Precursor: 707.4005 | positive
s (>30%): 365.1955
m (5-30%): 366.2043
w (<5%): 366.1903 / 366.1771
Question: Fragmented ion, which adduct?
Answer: [2M+Na]+
Question: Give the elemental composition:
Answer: C19H26N4O2
Question: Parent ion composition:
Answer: C38H52N8NaO4+
Question: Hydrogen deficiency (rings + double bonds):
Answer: 9
Question: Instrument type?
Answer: Bruker timsTOF Pro 2
Question: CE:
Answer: 20 eV
